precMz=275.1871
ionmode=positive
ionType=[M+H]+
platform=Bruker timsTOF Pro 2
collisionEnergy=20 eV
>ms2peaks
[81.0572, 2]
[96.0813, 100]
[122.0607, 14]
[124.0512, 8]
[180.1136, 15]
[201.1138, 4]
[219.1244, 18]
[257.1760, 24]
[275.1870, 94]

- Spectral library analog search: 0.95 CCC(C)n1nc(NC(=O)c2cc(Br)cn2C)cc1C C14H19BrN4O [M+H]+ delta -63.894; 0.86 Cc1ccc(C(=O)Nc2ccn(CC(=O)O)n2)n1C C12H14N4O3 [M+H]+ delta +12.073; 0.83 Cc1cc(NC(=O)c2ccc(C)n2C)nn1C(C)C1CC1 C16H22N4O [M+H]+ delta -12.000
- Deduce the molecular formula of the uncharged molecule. C15H22N4O
- Report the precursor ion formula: C15H23N4O+
- Product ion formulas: 257.1760 C15H21N4+; 219.1244 C11H15N4O+; 201.1138 C11H13N4+; 180.1136 C9H14N3O+; 124.0512 C5H6N3O+; 122.0607 C7H8NO+; 96.0813 C6H10N+
- Deduced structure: CCC(C)n1nc(NC(=O)c2ccc(C)n2C)cc1C
